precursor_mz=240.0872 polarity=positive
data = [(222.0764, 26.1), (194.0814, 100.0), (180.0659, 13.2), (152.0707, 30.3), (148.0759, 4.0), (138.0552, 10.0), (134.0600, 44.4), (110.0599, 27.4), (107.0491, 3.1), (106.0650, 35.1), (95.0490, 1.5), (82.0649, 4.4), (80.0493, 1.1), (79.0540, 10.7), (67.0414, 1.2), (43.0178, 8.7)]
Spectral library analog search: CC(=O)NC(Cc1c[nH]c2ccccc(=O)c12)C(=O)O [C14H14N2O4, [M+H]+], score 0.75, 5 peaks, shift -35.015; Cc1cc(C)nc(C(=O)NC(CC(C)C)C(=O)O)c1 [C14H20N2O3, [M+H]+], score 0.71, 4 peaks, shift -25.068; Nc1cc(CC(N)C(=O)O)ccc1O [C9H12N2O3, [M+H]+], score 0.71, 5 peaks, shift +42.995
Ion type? [M+H]+
Formula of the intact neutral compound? C11H13NO5
Predicted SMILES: CC(=O)c1[nH]cc(CCC(=O)O)c1CC(=O)O
Which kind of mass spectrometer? Orbitrap ID-X
Collision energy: NCE 15/20/60 merged
